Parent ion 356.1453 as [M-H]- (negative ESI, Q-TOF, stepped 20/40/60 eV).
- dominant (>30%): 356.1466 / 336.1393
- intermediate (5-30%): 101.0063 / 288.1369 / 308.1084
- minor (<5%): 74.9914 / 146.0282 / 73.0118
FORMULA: C16H24FN3O3S
PRECURSOR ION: C16H23FN3O3S-
FRAGMENTS: 336.1393 C16H22N3O3S-, 288.1369 C15H18N3O3-, 101.0063 C4H5OS-
GROUPS: amide; alcohol; tertiary amine; thioether; pyrrolidine
SMILES: Cc1nc(CN2CC(F)CC2CNC(=O)C2(O)CCSC2)oc1C
